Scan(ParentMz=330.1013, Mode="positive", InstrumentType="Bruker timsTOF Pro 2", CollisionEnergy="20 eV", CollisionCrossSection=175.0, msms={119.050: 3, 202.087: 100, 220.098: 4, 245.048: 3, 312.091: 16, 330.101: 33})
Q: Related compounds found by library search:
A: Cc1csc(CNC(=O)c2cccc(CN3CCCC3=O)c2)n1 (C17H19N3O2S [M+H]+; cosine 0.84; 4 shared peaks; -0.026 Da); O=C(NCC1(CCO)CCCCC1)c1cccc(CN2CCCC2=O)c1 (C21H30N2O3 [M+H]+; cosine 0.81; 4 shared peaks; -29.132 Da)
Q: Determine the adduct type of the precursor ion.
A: [M+H]+
Q: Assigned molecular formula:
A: C17H16ClN3O2
Q: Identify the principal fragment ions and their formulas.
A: 312.091 C17H15ClN3O+; 245.048 C13H10ClN2O+; 202.087 C12H12NO2+; 119.050 C8H7O+
Q: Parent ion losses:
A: H2O (water) to 312.091
Q: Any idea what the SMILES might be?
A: O=C(Nc1ccc(Cl)cn1)c1cccc(CN2CCCC2=O)c1
